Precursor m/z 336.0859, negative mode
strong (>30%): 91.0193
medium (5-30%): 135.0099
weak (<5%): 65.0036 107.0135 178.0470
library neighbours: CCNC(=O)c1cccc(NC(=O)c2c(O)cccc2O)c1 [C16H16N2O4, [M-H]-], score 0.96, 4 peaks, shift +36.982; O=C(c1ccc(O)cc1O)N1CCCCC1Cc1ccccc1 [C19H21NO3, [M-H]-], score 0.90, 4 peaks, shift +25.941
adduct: [M-H]-
candidate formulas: C13H20ClNO7 (+1.0 ppm), C17H14F3NO3 (+1.8 ppm), C11H19ClF3NO5 (+8.3 ppm); 82 CHNOPSFCl formulas within 10 ppm
formula: C17H14F3NO3
precursor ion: C17H13F3NO3-
fragments: 135.0099 C7H3O3-; 107.0135 C6H3O2-; 91.0193 C6H3O-
smiles: O=C(c1ccc(O)cc1O)N1CCC(F)(c2cc(F)cc(F)c2)C1
instrument: Bruker timsTOF Pro 2
collision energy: 60 eV
ccs: 176.8
